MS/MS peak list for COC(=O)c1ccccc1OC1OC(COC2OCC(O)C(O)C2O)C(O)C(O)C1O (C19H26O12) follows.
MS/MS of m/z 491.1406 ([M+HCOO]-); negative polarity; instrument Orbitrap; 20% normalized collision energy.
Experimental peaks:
44.9978, 2 <CHO2->; 59.0135, 15 <C2H3O2->; 71.0134, 20 <C3H3O2->; 89.0240, 45 <C3H5O3->; 97.0291, 2 <C5H5O2->; 101.0240, 8 <C4H5O3->; 113.0241, 8 <C5H5O3->; 119.0346, 3 <C4H7O4->; 125.0239, 22 <C6H5O3->; 131.0345, 20 <C5H7O4->; 149.0451, 33 <C5H9O5->; 151.0396, 15 <C8H7O3->; 191.0553, 11 <C7H11O6->; 233.0654, 6 <C9H13O7->; 293.0860, 100 <C11H17O9->; 413.1061, 2 <C18H21O11->
